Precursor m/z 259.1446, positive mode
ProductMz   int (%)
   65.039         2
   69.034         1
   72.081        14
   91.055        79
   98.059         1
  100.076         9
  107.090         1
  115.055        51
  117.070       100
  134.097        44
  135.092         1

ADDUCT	[M+H-NH3]+
NEUTRAL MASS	275.1634
FORMULA	C15H21N3O2
NAME	2,2-dimethyl-3-{[(2-phenylcyclopropyl)carbamoyl]amino}propanamide
SMILES	CC(C)(CNC(=O)NC1CC1c1ccccc1)C(N)=O
INSTRUMENT	Bruker timsTOF Pro 2
COLLISION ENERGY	40 eV
CCS	160.8
